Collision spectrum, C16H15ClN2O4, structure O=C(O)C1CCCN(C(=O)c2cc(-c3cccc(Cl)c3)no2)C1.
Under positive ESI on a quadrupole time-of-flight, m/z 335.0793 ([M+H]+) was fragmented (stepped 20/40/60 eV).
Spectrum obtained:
{335.0799, 14} [C16H16ClN2O4+], {317.0692, 42} [C16H14ClN2O3+], {289.0743, 52} [C15H14ClN2O2+], {178.0063, 100} [C9H5ClNO+], {150.0112, 27} [C8H5ClN+], {138.0555, 10} [C7H8NO2+], {112.0764, 12} [C6H10NO+], {111.0004, 35} [C6H4Cl+]
CCS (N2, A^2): 179.7
